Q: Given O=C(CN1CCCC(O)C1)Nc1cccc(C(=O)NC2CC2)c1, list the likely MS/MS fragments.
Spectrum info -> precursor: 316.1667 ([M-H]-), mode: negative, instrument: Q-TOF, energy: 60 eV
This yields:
Masse 92.051 Int. 1.000
Masse 175.086 Int. 0.392
Masse 132.046 Int. 0.094
Masse 131.036 Int. 0.078
Masse 147.056 Int. 0.045
Masse 134.070 Int. 0.040
Masse 146.049 Int. 0.039
Masse 148.077 Int. 0.035
Masse 137.071 Int. 0.032
